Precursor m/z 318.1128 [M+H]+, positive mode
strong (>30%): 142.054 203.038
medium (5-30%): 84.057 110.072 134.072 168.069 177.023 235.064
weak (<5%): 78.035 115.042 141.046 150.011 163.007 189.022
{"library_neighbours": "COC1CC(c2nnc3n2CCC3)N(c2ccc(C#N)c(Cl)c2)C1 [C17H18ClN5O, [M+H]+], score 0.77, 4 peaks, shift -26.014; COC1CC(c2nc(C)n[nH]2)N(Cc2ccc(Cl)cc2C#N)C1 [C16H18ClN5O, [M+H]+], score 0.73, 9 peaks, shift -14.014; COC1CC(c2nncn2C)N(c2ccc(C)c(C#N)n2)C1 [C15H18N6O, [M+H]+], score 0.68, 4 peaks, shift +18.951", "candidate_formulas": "C11H17FN5O3P (+0.7 ppm), C18H17F2NS (+1.7 ppm), C15H16ClN5O (+3.7 ppm), C10H13F6N5 (-6.3 ppm); 53 CHNOPSFCl formulas within 10 ppm", "formula": "C15H16ClN5O", "fragments": "203.038 C11H8ClN2+; 177.023 C9H6ClN2+; 168.069 C11H8N2+", "groups": "methoxy, aniline nitrogen, nitrile, benzene ring, pyrrolidine, aryl chloride", "smiles": "c1(Cl)cc(N2CC(OC)CC2c2nc(C)n[nH]2)ccc1C#N", "instrument": "Bruker timsTOF Pro 2", "collision_energy": "40 eV"}
